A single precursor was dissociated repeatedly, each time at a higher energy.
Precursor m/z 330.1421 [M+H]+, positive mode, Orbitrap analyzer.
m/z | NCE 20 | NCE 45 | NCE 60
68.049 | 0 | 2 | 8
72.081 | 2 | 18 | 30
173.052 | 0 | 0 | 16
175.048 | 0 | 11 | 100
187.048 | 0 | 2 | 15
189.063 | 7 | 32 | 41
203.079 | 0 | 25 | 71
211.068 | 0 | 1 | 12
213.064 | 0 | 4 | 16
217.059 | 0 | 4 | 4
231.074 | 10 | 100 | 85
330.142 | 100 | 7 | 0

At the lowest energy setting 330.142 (C15H19F3N3O2+) is the base peak; at the highest, 175.048 (C7H6F3N2+) is.
fragments	231.074 C10H10F3N2O+, 213.064 C10H8F3N2+, 211.068 C10H9F2N2O+, 203.079 C9H10F3N2+, 189.063 C8H8F3N2+, 187.048 C8H6F3N2+, 175.048 C7H6F3N2+, 72.081 C4H10N+
formula	C15H18F3N3O2
name	2-(pyrrolidine-1-carbonyl)-4-[6-(trifluoromethyl)pyridin-2-yl]morpholine
smiles	O=C(C1CN(c2cccc(C(F)(F)F)n2)CCO1)N1CCCC1
